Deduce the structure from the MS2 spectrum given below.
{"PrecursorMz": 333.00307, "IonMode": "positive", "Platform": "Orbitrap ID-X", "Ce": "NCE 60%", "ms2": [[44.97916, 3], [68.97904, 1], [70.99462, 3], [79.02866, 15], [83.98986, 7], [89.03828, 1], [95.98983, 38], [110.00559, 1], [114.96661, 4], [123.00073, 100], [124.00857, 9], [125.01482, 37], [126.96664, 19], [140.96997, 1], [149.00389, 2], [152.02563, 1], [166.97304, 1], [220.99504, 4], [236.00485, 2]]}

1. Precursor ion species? [M+H]+
2. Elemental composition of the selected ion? C14H10ClN4S2+
3. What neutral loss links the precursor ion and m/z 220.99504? C6H5Cl
4. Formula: C14H9ClN4S2
5. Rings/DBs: 12
6. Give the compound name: 3-(4-chlorobenzyl)-6-(2-thienyl)[1,2,4]triazolo[3,4-b][1,3,4]thiadiazole
7. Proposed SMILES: Clc1ccc(Cc2nnc3sc(-c4cccs4)nn23)cc1
